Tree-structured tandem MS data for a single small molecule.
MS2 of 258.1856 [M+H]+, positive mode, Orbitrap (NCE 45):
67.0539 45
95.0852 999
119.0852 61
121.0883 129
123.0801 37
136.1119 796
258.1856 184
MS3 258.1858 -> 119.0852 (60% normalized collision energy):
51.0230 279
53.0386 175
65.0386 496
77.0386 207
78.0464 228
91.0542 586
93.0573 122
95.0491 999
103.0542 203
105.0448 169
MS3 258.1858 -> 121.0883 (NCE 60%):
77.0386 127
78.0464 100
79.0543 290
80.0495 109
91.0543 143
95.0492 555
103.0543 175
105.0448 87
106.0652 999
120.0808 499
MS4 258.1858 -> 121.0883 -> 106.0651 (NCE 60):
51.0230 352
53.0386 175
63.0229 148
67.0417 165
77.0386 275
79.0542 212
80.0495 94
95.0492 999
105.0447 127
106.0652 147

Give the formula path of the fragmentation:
C17H24NO+ -(C8H13NO)-> C9H11+
C17H24NO+ -(C9H13O)-> C8H11N+ -(CH3)-> C7H8N+
Q: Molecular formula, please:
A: C17H23NO
Q: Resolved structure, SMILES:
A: Cc1cc(C)c(NC(=O)C2CC3CCC2C3)c(C)c1
